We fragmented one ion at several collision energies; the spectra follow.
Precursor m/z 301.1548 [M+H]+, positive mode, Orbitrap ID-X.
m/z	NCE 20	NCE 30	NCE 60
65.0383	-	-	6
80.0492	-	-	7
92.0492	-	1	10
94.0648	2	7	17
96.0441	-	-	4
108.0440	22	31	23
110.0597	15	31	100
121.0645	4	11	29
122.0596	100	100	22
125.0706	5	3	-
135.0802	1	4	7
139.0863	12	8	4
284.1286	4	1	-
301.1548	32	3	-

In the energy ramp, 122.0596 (C7H8NO+) starts as the base peak and 110.0597 (C6H8NO+) ends as it.
Fragments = 139.0863 C7H11N2O+, 122.0596 C7H8NO+, 121.0645 C8H9O+, 110.0597 C6H8NO+, 108.0440 C6H6NO+, 94.0648 C6H8N+
Formula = C17H20N2O3
Smiles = COc1ccc(CCC(=O)NCc2cccnc2OC)cc1
